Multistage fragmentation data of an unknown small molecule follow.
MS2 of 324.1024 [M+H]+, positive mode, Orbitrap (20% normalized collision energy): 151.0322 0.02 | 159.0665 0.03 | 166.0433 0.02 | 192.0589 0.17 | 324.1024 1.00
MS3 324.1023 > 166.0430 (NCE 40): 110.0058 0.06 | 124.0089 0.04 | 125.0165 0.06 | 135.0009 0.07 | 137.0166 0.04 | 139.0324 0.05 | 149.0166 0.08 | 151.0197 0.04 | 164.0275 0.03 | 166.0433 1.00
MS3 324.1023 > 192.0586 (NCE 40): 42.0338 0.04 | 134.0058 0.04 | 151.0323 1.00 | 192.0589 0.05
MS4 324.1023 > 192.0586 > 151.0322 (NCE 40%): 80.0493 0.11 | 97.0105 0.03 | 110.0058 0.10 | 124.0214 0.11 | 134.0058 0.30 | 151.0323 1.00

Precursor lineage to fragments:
C15H14N7S+ -(C8H6N4)-> C7H8N3S+
C15H14N7S+ -(C6H4N4)-> C9H10N3S+ -(C2H3N)-> C7H7N2S+
FORMULA	C15H13N7S
SMILES	C1C(N(C)c2ncnc3ccsc23)CN1c1nccnc1C#N
